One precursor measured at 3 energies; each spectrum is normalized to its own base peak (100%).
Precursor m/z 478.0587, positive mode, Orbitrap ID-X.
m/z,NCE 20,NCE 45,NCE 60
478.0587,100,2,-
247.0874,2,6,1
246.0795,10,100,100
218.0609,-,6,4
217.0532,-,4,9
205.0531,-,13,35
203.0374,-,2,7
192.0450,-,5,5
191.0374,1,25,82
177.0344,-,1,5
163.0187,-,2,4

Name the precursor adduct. [M+H]+. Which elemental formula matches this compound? C19H16ClN5O6S. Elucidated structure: O=[N+]([O-])c1ccc(S(=O)(=O)N2CCN(c3ccnc4cc(Cl)ccc34)CC2)c([N+](=O)[O-])c1. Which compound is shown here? VR23.
